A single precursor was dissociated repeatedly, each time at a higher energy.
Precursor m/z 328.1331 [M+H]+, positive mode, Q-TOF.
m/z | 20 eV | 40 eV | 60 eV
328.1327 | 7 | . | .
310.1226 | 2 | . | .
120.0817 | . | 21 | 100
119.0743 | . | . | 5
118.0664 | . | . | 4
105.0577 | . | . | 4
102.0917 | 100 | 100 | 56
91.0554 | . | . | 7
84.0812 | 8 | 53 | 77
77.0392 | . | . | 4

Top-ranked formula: C14H21N3O4S
Give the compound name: 3-cyclopropyl-3-(2-hydroxyethyl)-1-{[4-(methylsulfamoyl)phenyl]methyl}urea
Which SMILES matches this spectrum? CNS(=O)(=O)c1ccc(CNC(=O)N(CCO)C2CC2)cc1
